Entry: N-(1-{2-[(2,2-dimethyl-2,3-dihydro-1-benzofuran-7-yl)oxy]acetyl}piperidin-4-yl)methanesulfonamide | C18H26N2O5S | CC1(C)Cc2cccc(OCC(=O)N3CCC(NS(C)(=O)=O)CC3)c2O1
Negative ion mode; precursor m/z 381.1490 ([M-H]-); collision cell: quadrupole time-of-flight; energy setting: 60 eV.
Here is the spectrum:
strong (>30%): 177.071 163.077 [C10H11O2-] 93.997 [CH4NO2S-] 120.013 [C3H6NO2S-] 162.047 78.987 [CH3O2S-]
medium (5-30%): 63.963 [O2S-] 162.093 [C10H12NO-] 78.974 [HNO2S-] 190.123 [C12H16NO-]
weak (<5%): 108.021 [C6H4O2-] 178.069 77.978 [CH2O2S-] 148.052 [C9H8O2-] 148.056 [C6H12O2S-]
